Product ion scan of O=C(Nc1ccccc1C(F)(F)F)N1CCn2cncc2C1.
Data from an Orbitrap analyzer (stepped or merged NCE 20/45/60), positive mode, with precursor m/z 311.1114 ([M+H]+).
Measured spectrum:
44.0496 (17%); 54.0339 (6%); 81.0447 (98%); 124.0869 (100%); 168.0257 (6%); 191.0616 (8%);
291.1057 (5%); 311.1116 (88%)
